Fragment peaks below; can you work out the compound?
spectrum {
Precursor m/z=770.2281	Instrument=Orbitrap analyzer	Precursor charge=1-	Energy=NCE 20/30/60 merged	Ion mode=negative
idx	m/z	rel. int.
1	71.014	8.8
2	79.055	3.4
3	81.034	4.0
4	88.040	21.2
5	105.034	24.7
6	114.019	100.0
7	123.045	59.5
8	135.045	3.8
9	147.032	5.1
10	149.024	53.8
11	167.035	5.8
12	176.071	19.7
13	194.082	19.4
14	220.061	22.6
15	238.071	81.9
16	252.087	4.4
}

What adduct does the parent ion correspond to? [M-H]-
If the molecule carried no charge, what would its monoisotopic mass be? 771.2374
What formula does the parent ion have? C37H40NO17-
Annotate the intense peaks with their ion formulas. 238.071 C11H12NO5-, 123.045 C7H7O2-, 114.019 C4H4NO3-
Can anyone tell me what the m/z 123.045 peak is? C7H7O2-
Neutral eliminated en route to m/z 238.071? C26H28O12
Elemental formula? C37H41NO17
Ring/double-bond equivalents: 18
Class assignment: Phenylpropanoids and polyketides > Tannins > Hydrolyzable tannins
Groups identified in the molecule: carboxylic acid; ester; amide; phenol; alcohol; methoxy; glycoside
SMILES: COc1cc(C)c(C(=O)Oc2cc(C)c(C(=O)Oc3cc(C)c(C(=O)NC(C)C(=O)O)c(O)c3)c(OC3OC(CO)C(O)C(O)C3OC(C)=O)c2)c(OC)c1
Compound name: Amidepsine H
